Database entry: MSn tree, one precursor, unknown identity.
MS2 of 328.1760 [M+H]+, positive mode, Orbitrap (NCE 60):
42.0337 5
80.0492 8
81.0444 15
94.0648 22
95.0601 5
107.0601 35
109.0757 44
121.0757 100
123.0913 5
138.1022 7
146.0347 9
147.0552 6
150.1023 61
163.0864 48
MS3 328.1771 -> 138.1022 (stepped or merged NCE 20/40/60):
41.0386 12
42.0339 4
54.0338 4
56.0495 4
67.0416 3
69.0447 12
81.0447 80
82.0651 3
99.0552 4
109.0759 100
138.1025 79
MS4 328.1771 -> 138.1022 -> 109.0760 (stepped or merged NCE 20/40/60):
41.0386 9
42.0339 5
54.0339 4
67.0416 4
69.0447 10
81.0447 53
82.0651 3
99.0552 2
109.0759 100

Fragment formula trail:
C17H22N5O2+ -(C10H10N2O2)-> C7H12N3+ -(CH3N)-> C6H9N2+
{"formula": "C17H21N5O2", "smiles": "CC(=O)Nc1cccc(NC(=O)CN2Cc3cn[nH]c3C(C)C2)c1"}
